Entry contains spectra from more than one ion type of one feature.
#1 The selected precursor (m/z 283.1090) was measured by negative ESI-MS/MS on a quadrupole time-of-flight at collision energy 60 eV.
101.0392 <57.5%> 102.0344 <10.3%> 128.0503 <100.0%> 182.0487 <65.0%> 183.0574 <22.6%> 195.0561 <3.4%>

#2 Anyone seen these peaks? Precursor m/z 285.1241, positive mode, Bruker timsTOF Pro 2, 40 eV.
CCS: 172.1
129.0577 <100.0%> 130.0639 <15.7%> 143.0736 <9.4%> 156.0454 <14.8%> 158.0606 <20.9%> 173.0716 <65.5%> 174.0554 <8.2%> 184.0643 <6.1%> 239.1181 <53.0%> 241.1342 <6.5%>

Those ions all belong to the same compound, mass 284.1163 from 283.1090 as [M-H]-; 284.1168 from 285.1241 as [M+H]+.
{"formula": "C16H16N2O3", "fragments": "from the [M-H]- precursor, 195.0561 C12H7N2O-; 183.0574 C11H7N2O-; 182.0487 C11H6N2O-; 128.0503 C9H6N-; 102.0344 C7H4N-", "name": "3-cyclopropyl-2-[(isoquinolin-5-yl)formamido]propanoic acid", "smiles": "O=C(O)C(CC1CC1)NC(=O)c1cccc2cnccc12"}
